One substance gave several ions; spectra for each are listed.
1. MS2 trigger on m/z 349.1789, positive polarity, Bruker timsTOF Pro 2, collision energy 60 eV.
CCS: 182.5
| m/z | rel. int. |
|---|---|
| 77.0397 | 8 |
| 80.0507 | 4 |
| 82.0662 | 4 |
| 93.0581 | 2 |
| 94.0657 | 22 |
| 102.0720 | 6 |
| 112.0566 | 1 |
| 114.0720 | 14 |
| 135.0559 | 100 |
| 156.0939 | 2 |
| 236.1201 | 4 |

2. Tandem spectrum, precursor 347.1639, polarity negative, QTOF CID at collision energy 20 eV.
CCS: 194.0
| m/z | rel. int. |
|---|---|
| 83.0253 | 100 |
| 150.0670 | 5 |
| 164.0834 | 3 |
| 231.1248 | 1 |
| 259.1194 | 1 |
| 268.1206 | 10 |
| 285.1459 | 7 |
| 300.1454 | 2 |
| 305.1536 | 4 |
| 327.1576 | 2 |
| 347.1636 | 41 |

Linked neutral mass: 348.1716 from 349.1789 as [M+H]+, 348.1712 from 347.1639 as [M-H]-
Formula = C16H21FN6O2
Fragments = from the [M+H]+ precursor, 236.1201 C12H15FN3O+; 114.0720 C6H9FN+; 102.0720 C5H9FN+; 82.0662 C5H8N+
Smiles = Cc1nc(CN2CC(F)CC2CNC(=O)c2n[nH]c3c2CCC3)no1
